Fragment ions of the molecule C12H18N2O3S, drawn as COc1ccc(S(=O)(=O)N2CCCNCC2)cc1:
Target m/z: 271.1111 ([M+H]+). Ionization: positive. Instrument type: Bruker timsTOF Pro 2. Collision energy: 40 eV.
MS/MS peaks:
68.0499[36]; 70.0654[60]; 77.0392[719]; 79.0548[63]; 85.0765[103]; 92.0262[397]; 95.0497[66]; 99.0922[1000]; 107.0497[874]; 123.0446[530]; 135.0561[206]; 171.0117[482]
CCS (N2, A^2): 160.0
